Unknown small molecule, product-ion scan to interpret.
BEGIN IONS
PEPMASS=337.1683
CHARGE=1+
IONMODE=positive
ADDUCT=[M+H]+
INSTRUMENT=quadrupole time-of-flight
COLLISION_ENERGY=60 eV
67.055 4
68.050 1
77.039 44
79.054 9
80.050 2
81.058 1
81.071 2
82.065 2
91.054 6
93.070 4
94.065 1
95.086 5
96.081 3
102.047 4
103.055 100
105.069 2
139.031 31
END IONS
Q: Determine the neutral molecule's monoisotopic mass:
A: 336.1605
Q: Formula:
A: C18H25ClN2O2
Q: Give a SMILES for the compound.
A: COCC1(C2CCC2)CN(C(=O)NC(C)c2cccc(Cl)c2)C1
Q: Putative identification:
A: N-[(1R)-1-(3-chlorophenyl)ethyl]-3-cyclobutyl-3-(methoxymethyl)azetidine-1-carboxamide
